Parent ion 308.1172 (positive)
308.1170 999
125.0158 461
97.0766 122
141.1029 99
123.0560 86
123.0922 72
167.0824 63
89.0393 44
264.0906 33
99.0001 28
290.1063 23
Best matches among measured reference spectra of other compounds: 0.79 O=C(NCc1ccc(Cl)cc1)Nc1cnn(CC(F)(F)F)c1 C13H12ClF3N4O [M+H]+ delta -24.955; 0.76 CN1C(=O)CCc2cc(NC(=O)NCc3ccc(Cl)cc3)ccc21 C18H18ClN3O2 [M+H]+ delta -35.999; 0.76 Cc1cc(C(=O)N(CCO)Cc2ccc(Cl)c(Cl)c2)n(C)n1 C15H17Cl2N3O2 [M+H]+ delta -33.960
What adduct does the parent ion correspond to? [M+H]+
Best-fit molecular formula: C15H18ClN3O2
Notable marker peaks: 125.0158 = chlorobenzyl
Please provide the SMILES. Cc1nn(CCO)c(C)c1C(=O)NCc1ccccc1Cl
Instrument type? Bruker timsTOF Pro 2
Energy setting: stepped 20/40/60 eV
